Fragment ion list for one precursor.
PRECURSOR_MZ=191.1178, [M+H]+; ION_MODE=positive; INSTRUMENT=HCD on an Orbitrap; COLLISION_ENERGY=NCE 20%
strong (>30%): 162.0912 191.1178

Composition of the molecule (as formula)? C11H14N2O
Enter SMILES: c1cnc2c(c1)COC21CCNCC1
